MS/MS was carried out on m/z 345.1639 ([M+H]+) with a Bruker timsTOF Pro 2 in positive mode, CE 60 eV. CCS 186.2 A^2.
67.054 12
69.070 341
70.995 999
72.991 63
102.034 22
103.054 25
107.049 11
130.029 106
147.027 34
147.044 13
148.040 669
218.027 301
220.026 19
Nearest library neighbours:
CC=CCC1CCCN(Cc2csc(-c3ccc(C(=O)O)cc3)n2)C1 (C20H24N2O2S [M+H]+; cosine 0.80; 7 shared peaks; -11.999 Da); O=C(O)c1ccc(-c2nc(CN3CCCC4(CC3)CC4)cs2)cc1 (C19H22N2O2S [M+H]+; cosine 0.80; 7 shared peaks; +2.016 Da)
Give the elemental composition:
C19H24N2O2S
Which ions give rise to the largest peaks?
218.027 C11H8NO2S+, 69.070 C5H9+
Exam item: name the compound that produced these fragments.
3-(4-{[(2,2-dimethylcyclohexyl)amino]methyl}-1,3-thiazol-2-yl)benzoic acid
Top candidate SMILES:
CC1(C)CCCCC1NCc1csc(-c2cccc(C(=O)O)c2)n1
